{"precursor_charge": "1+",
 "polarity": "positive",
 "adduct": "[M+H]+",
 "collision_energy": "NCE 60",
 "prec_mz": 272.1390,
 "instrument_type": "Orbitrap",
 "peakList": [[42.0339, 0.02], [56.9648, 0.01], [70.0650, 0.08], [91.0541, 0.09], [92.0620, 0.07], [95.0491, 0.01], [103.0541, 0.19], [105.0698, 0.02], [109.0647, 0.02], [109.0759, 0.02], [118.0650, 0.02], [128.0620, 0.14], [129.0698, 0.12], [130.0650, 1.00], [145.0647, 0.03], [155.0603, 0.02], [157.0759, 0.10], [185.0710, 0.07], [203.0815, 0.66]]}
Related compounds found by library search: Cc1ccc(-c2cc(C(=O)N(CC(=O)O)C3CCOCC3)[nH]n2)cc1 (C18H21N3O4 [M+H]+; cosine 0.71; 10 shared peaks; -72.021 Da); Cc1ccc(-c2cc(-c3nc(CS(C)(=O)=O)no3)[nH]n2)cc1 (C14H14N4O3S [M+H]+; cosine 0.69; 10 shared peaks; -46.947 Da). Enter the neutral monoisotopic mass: 271.1321. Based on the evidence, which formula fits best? C15H17N3O2. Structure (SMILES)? Cc1ccc(-c2cc(C(=O)NC3(CO)CC3)[nH]n2)cc1.
